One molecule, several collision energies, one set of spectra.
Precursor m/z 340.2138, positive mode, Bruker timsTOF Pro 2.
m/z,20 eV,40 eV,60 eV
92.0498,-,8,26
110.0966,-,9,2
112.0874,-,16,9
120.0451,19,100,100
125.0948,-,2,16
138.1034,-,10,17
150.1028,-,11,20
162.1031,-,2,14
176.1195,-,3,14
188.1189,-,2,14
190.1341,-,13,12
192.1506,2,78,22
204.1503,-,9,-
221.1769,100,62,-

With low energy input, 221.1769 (C12H21N4+) is the prominent product ion; with high energy input, 120.0451 (C7H6NO+) is.
Precursor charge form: [M+H]+
MS2 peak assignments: 221.1769 C12H21N4+, 192.1506 C11H18N3+, 190.1341 C11H16N3+, 188.1189 C11H14N3+, 176.1195 C10H14N3+, 162.1031 C9H12N3+, 150.1028 C8H12N3+, 138.1034 C7H12N3+
Provide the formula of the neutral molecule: C19H25N5O
Elucidated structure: CC(C)c1n[nH]c(C2CN(C(=O)Cc3ccncc3)CC2C2CC2)n1
